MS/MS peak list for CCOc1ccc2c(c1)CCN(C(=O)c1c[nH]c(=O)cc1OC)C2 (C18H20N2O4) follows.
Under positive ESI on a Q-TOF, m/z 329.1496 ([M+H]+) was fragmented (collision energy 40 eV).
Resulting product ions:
strong (>30%): 154.0498 176.1075 148.0771
medium (5-30%): 149.0362 223.0844
weak (<5%): 296.1072 166.9985
Ion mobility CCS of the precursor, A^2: 273.2
